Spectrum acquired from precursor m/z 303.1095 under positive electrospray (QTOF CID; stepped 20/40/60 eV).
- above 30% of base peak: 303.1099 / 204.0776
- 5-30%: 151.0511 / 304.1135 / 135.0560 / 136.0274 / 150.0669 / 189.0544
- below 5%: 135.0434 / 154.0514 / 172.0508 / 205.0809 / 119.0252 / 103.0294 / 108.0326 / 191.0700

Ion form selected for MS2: [M+H]+
Neutral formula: C14H14N4O4
Chemical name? 1-{2-[3-(6-methoxypyridin-3-yl)-1,2,4-oxadiazol-5-yl]ethyl}pyrrolidine-2,5-dione
Proposed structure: COc1ccc(-c2noc(CCN3C(=O)CCC3=O)n2)cn1
